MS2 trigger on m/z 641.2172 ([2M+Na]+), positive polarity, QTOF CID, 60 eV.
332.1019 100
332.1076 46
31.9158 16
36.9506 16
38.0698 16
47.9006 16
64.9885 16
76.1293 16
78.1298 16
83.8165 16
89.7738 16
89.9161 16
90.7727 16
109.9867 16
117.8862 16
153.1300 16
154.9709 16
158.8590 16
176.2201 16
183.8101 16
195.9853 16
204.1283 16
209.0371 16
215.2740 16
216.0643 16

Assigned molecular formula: C16H20ClNO3
What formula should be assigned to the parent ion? C32H40Cl2N2NaO6+
How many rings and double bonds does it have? 7
Tentative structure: COC1CC(CO)N(C(=O)C2CC2c2cccc(Cl)c2)C1
